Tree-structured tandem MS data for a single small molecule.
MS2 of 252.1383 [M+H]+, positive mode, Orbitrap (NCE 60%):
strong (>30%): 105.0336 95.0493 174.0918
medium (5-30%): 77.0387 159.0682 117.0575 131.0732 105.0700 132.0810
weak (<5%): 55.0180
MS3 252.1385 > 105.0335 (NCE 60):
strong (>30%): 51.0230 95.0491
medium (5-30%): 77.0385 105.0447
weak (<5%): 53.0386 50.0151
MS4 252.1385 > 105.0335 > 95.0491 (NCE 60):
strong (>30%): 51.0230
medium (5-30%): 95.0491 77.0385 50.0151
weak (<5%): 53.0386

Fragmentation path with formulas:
C17H18NO+ -(C10H13N)-> C7H5O+
{"formula": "C17H17NO", "smiles": "Cc1ccc(C)c(NC=CC(=O)c2ccccc2)c1"}
